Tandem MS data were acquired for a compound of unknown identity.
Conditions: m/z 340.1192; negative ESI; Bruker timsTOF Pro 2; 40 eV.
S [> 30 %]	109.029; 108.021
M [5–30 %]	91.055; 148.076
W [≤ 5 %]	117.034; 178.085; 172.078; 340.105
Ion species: [M-H]-. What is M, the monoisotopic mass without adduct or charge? 341.1263. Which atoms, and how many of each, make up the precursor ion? C19H18NO5-. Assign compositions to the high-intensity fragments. 109.029 C6H5O2-, 108.021 C6H4O2-, 91.055 C7H7-. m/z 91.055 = C7H7-. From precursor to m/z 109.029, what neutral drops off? C13H13NO3. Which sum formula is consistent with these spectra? C19H19NO5. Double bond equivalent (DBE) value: 11. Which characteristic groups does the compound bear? carboxylic acid; amide; benzene ring. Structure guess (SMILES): CN(CC1COc2ccccc2O1)C(=O)Cc1cccc(C(=O)O)c1.
